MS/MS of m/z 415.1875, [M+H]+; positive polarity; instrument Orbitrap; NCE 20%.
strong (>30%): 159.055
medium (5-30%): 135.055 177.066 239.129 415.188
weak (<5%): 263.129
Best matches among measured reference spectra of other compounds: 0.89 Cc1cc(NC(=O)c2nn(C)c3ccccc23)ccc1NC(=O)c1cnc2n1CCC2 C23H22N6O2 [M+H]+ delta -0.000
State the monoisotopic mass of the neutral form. 414.1804
Candidate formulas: C23H22N6O2 (-0.5 ppm), C17H29F3N2O4S (+0.5 ppm), C21H32FO3PS (+2.0 ppm), C13H31N6O5PS (-2.9 ppm); 68 CHNOPSFCl formulas within 5 ppm
Anyone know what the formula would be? C23H22N6O2
Structure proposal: Cc1cc(NC(=O)c2nn(C)c3ccccc23)ccc1NC(=O)c1cnn2c1CCC2
